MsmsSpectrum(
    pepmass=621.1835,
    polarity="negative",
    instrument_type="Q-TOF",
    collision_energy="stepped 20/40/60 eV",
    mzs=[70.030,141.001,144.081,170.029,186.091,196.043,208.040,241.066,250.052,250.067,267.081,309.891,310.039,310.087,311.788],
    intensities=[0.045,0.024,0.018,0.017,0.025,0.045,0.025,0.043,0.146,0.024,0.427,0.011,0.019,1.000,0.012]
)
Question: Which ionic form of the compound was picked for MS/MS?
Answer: [2M-H]-
Question: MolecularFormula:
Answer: C13H17N3O4S
Question: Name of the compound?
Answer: [3-(1,1-dioxo-2,3,4,5-tetrahydro-1lambda6,4-benzothiazepin-4-yl)propanoyl]urea
Question: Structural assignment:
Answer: NC(=O)NC(=O)CCN1CCS(=O)(=O)c2ccccc2C1
